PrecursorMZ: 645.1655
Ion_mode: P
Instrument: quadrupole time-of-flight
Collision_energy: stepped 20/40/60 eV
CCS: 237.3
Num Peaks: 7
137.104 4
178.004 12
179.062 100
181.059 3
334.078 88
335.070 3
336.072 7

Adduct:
[2M+Na]+
Formula:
C12H17N5OS2
What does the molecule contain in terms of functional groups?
urea, thiazole
Tentative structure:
CCc1cnc(CN(C)C(=O)Nc2nnc(CC)s2)s1
